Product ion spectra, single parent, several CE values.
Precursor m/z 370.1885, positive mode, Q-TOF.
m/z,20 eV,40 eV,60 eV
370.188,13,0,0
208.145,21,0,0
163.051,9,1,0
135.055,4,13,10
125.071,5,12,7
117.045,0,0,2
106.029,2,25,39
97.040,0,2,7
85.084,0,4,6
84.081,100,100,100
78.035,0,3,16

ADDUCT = [M+H]+
FRAGMENTS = 208.145 C11H18N3O+, 135.055 C7H7N2O+, 125.071 C6H9N2O+, 106.029 C6H4NO+, 84.081 C5H10N+, 78.035 C5H4N+
FORMULA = C19H23N5O3
SMILES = O=C(NCC(=O)N1CCCCC1c1nnc(C2CCC2)o1)c1cccnc1
